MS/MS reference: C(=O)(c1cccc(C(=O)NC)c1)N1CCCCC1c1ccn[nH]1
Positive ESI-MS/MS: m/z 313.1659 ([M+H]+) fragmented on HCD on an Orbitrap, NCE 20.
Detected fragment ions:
135.0916 / 100 (C8H11N2+); 313.1660 / 53 (C17H21N4O2+); 162.0550 / 30 (C9H8NO2+); 282.1241 / 13 (C16H16N3O2+); 295.1559 / 3 (C17H19N4O+); 179.0814 / 3 (C9H11N2O2+); 133.0761 / 2 (C8H9N2+); 148.0393 / 2 (C8H6NO2+)
